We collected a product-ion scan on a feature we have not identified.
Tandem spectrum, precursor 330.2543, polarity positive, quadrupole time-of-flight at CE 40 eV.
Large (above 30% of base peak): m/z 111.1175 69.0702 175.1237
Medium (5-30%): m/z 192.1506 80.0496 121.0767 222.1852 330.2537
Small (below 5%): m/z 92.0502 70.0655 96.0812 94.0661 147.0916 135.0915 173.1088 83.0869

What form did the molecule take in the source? [M+H]+
Neutral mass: 329.2467
Assign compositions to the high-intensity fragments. 222.1852 C14H24NO+, 192.1506 C11H18N3+, 175.1237 C11H15N2+, 121.0767 C7H9N2+, 111.1175 C8H15+, 92.0502 C6H6N+, 80.0496 C5H6N+, 69.0702 C5H9+
Product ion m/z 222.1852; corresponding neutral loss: C6H8N2
Chemical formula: C20H31N3O
Rings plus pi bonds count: 7
Proposed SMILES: CC(C)(C(=O)NC1CCN(Cc2ccncc2)CC1)C1CCCC1
